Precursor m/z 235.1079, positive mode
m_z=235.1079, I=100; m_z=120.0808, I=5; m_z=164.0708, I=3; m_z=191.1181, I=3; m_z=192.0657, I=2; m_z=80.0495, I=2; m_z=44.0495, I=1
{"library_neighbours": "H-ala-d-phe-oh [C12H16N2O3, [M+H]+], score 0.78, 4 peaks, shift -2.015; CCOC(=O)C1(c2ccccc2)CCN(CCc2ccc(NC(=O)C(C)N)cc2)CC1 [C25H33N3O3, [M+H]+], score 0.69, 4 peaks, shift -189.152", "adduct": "[M+H]+", "candidate_formulas": "C12H14N2O3 (+0.8 ppm), C10H16F2N2S (+1.7 ppm), C9H15FN2O4 (-4.1 ppm), C7H15ClN6O (+4.4 ppm)", "formula": "C12H14N2O3", "groups": "carboxylic acid; lactam; pyridine", "smiles": "CCN1C(=O)CC(C(=O)O)C1c1cccnc1", "instrument": "Orbitrap ID-X", "collision_energy": "NCE 20"}
